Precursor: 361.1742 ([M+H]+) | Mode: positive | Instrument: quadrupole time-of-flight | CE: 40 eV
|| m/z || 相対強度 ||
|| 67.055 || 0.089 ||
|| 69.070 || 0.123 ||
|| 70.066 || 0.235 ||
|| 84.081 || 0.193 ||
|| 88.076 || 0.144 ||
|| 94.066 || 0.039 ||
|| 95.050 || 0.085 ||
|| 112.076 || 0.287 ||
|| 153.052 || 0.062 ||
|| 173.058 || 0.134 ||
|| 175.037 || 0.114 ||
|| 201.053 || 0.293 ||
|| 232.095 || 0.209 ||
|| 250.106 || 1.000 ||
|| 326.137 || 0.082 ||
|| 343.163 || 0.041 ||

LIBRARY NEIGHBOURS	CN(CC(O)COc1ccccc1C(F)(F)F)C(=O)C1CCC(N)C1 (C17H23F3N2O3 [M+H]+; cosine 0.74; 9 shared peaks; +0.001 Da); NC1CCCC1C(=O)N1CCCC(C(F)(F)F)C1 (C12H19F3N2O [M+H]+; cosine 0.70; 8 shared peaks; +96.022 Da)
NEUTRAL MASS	360.1661
FORMULA	C17H23F3N2O3
SMILES	FC(F)(F)c1ccc(OCC(O)CN(C)C(=O)C2CCCC2N)cc1
